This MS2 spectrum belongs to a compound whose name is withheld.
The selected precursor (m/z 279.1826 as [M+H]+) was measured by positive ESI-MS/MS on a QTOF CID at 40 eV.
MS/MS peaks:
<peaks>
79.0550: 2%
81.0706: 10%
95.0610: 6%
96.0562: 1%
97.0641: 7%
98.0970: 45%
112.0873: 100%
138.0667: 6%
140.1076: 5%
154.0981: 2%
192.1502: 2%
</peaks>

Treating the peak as [M+H]+ leaves a neutral of 279.1826 - 1.0073 = 278.1753 Da.
The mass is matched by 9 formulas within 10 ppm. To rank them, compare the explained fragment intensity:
C14H22N4O2 +3.8 ppm, 100%
C11H23FN4O3 -0.3 ppm, 97%
C9H20F2N8 -9.3 ppm, 97%
C12H27N2O3P -2.2 ppm, 96%
The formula C14H22N4O2 best accounts for the observed fragments, at +3.8 ppm and RDBE 6.
What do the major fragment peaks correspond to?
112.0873 C5H10N3+, loss of C9H13NO2
98.0970 C6H12N+, loss of C8H11N3O2
97.0641 C6H9O+, loss of C8H14N4O
95.0610 C5H7N2+, loss of C9H16N2O2
81.0706 C6H9+, loss of C8H14N4O2
Substructure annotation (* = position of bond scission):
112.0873 *Nc1cc(C)nn1C
98.0970 *NC(*)C1CCCC1
95.0610 *c1cc(C)nn1C
81.0706 *C(*)C1CCCC1
In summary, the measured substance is CC(=O)NC(C(=O)Nc1cc(C)nn1C)C1CCCC1, of composition C14H22N4O2.
